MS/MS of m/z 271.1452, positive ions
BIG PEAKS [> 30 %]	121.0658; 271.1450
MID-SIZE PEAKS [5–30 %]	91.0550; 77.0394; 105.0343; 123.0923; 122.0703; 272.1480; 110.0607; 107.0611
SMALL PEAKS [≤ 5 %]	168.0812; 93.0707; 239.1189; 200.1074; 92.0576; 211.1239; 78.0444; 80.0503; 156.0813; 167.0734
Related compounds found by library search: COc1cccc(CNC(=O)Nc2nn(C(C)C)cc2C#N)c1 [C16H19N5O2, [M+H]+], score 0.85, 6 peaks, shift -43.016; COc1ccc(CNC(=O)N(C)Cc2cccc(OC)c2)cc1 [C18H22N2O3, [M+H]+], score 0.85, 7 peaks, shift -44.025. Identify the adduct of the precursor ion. [M+H]+. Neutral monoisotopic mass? 270.1368. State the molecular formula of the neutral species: C16H18N2O2. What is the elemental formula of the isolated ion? C16H19N2O2+. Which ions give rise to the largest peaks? 123.0923 C7H11N2+, 121.0658 C8H9O+, 107.0611 C6H7N2+, 105.0343 C7H5O+, 93.0707 C7H9+, 91.0550 C7H7+, 77.0394 C6H5+. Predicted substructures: amide, methoxy, benzene ring, pyridine. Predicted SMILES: CCN(C(=O)C(OC)c1ccccc1)c1cccnc1. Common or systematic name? N-ethyl-2-methoxy-2-phenyl-N-(pyridin-3-yl)acetamide. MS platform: Bruker timsTOF Pro 2. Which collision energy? 20/40/60 eV combined. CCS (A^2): 164.6.
